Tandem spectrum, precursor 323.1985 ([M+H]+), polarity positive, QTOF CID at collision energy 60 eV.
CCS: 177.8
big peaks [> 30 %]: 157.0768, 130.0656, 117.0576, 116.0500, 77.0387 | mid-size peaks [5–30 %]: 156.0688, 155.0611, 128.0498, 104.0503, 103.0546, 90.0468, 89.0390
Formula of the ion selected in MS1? C18H23N6+. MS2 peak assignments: 157.0768 C10H9N2+; 156.0688 C10H8N2+; 77.0387 C6H5+. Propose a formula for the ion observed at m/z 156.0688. C10H8N2+. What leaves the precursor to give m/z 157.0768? C8H14N4. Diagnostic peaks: 77.0387 = phenyl. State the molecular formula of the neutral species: C18H22N6. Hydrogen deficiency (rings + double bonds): 11. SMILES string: CCc1nc2n(n1)CC(NCc1ccn(-c3ccccc3)n1)CC2.
